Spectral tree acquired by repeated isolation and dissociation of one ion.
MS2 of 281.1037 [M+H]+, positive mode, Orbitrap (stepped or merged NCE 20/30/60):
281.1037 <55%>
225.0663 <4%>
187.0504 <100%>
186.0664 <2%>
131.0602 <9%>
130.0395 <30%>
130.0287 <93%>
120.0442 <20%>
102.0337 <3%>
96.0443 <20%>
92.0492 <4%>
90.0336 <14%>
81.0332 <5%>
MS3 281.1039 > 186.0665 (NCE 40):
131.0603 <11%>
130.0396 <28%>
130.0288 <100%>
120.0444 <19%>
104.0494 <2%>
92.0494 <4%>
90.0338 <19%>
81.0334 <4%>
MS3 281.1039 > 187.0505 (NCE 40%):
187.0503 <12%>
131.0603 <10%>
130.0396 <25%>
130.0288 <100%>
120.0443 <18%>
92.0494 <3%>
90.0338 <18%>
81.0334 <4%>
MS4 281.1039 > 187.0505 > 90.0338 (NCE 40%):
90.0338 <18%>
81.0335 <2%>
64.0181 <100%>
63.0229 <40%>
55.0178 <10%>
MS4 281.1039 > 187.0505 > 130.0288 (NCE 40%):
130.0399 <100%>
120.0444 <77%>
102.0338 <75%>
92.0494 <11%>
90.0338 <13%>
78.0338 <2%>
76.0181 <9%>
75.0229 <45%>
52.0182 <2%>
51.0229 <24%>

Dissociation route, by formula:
C15H13N4O2+ -(C5H5NO)-> C10H8N3O+
C15H13N4O2+ -(C5H6N2)-> C10H7N2O2+ -(C4H3NO2)-> C6H4N+
C15H13N4O2+ -(C5H6N2)-> C10H7N2O2+ -(C2H3NO)-> C8H4NO+
Q: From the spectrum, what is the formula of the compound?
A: C15H12N4O2
Q: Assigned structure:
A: c1cnccc1NC(=O)c1ccccc1-c1nc(C)no1
